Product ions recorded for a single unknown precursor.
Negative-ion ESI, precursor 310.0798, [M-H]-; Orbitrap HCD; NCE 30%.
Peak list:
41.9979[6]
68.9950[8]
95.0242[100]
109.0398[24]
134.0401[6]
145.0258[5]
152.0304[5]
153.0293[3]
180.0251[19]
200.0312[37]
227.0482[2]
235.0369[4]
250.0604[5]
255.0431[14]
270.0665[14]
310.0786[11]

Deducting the [M-H]- adduct from the precursor gives 310.0798 + 1.0073 = 311.0871 Da.
There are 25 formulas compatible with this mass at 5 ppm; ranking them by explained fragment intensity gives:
C14H12F3N3O2 -3.5 ppm, 84%
C9H18N3O7P -3.7 ppm, 79%
C11H13N5O6 +1.6 ppm, 77%
C9H18FN5O2S2 -4.9 ppm, 77%
C14H12F3N3O2 accounts for m/z 68.9950 as CF3-, something the runner-up C9H18N3O7P cannot do.
Taking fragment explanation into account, C14H12F3N3O2 ranks highest (-3.5 ppm; RDBE 9).
Breaking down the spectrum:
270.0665 C14H9FN3O2-, loss of F2H2
255.0431 C13H6FN3O2-, loss of CH5F2
134.0401 C8H5FN-, loss of C6H6F2N2O2
109.0398 C5H5N2O-, loss of C9H6F3NO
95.0242 C4H3N2O-, loss of C10H8F3NO
68.9950 CF3-, loss of C13H11N3O2
41.9979 CNO-, loss of C13H11F3N2O; cyanate
Bond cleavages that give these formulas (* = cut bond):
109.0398 *c1cnc(OC)nc1
95.0242 *Oc1ncc(*)cn1
68.9950 *C(F)(F)F
Here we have 2-METHOXY-N-{[2-(TRIFLUOROMETHYL)PHENYL]METHYL}PYRIMIDINE-5-CARBOXAMIDE, C14H12F3N3O2, whose SMILES is COc1ncc(C(=O)NCc2ccccc2C(F)(F)F)cn1.
